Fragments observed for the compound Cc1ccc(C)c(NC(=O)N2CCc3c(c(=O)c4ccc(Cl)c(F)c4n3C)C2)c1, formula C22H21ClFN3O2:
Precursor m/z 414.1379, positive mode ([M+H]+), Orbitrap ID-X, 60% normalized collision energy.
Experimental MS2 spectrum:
# DOMINANT (over 30%)
210.048,235.020,236.028,238.043,250.043,265.054,293.049
# INTERMEDIATE (5 to 30%)
252.022
